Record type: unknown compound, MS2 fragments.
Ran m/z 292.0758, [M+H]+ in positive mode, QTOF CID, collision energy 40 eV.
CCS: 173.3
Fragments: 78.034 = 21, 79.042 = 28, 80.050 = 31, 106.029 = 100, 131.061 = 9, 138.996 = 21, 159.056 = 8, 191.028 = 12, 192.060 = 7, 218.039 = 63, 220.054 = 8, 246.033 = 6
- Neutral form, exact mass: 291.0678
- Which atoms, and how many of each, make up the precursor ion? C13H14N3O3S+
- Which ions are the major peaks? 218.039 C10H8N3OS+, 138.996 C5H3N2OS+, 106.029 C6H4NO+, 80.050 C5H6N+, 79.042 C5H5N+
- What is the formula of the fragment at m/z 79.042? C5H5N+
- Characteristic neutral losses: C3H6O2 (C3H6O2 (methyl acetate or propionic acid)) to 218.039
- Anyone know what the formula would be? C13H13N3O3S
- How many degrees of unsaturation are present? 9
- Functional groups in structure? ester; amide; pyridine; thiazole
- Candidate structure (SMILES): CCOC(=O)Cc1csc(NC(=O)c2ccncc2)n1
